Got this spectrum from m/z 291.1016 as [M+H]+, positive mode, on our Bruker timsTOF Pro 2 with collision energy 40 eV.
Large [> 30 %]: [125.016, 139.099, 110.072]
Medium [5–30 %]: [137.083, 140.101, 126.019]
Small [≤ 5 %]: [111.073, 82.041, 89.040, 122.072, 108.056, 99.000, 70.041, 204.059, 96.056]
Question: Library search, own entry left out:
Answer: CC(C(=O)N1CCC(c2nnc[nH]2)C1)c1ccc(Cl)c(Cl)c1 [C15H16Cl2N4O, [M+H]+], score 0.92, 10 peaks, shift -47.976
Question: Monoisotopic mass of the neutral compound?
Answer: 290.0934
Question: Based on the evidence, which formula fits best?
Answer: C14H15ClN4O
Question: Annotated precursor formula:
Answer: C14H16ClN4O+
Question: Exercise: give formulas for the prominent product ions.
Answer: 139.099 C6H11N4+, 125.016 C7H6Cl+, 110.072 C5H8N3+
Question: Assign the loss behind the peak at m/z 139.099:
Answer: C8H5ClO
Question: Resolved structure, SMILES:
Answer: O=C(Cc1ccc(Cl)cc1)N1CCC(c2nnc[nH]2)C1
